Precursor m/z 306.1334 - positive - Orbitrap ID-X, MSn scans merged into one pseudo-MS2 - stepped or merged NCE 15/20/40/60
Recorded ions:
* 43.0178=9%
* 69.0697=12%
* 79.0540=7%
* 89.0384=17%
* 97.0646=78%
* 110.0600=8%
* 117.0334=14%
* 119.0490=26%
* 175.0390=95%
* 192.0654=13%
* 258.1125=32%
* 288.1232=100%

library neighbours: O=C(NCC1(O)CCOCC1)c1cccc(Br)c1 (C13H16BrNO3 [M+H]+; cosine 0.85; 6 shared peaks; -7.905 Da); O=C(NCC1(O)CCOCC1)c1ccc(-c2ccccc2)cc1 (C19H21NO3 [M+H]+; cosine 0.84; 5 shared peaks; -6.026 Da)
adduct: [M+H]+
formula: C16H19NO5
smiles: COc1cccc2cc(C(=O)NCC3(O)CCOCC3)oc12
